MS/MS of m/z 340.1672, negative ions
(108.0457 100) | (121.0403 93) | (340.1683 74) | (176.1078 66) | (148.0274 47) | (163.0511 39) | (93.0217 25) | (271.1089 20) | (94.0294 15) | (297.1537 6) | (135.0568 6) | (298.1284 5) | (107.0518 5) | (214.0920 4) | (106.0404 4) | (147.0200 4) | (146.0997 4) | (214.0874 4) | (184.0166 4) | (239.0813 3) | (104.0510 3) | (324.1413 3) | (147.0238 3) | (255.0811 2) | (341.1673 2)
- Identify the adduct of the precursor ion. [M-H]-
- Elemental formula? C19H23N3O3
- PRECURSOR_FORMULA: C19H22N3O3-
- Key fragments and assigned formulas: 176.1078 C11H14NO-, 163.0511 C8H7N2O2-, 148.0274 C7H4N2O2-, 135.0568 C7H7N2O-, 121.0403 C6H5N2O-, 108.0457 C6H6NO-, 94.0294 C5H4NO-, 93.0217 C5H3NO-
- Proposed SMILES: COc1cc(CNC(=O)c2ccc(C)c(N3CCOCC3)c2)ccn1
- MS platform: Bruker timsTOF Pro 2
- CE: 40 eV
- CCS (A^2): 194.8
